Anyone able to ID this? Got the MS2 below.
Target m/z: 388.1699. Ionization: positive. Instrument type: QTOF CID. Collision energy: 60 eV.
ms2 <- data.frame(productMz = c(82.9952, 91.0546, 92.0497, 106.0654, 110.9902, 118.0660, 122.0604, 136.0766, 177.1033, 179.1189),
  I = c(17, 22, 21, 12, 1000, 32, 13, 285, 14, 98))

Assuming [M+H]+, what neutral mass results? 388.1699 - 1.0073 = 387.1626 Da.
Mass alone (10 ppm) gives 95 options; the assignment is C20H25N3O3S, error +2.5 ppm, RDBE 10.
Key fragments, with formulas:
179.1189 C10H15N2O+, loss of C10H11NO2S
136.0766 C8H10NO+, loss of C12H16N2O2S
118.0660 C8H8N+, loss of C12H18N2O3S
110.9902 C5H3OS+, loss of C15H23N3O2
Answer: C20H25N3O3S, CC(C)C(NC(=O)c1cccs1)C(=O)N1CCN(c2ccccc2O)CC1
Stereochemistry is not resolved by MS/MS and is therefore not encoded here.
